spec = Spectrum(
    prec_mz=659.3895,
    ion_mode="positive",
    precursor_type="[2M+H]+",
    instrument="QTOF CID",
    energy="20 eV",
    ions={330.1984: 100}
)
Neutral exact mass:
329.1903
Chemical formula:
C19H24FN3O
